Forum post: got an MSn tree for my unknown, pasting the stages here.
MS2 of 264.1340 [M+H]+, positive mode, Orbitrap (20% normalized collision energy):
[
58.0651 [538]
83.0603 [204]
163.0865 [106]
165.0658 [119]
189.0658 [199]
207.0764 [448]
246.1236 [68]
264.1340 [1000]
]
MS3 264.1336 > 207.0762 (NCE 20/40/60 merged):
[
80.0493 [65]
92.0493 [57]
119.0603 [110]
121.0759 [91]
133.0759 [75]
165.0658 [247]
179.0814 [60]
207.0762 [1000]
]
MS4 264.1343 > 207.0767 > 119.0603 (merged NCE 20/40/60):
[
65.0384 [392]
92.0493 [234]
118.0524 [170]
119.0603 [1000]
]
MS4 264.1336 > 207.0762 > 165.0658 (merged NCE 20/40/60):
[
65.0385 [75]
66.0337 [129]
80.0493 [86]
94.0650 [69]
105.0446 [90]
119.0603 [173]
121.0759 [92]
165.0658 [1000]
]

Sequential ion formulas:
C13H18N3O3+ -(C3H7N)-> C10H11N2O3+ -(C3H4O3)-> C7H7N2+
C13H18N3O3+ -(C3H7N)-> C10H11N2O3+ -(C2H2O)-> C8H9N2O2+
{"formula": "C13H17N3O3", "smiles": "Cn1nccc1C1C(C(=O)O)CCC(=O)N1C1CC1", "name": "1-cyclopropyl-2-(1-methyl-1H-pyrazol-5-yl)-6-oxopiperidine-3-carboxylic acid"}
